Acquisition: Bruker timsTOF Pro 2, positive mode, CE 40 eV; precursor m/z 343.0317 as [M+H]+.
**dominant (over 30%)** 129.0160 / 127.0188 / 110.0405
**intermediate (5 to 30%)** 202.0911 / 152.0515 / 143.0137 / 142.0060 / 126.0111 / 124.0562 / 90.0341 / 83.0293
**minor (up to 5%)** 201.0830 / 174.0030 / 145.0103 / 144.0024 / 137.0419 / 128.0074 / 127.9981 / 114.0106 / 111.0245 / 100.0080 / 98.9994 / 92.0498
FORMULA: C14H12ClFN2O3S
SMILES: CC(=O)Nc1cc(S(=O)(=O)Nc2cccc(Cl)c2)ccc1F
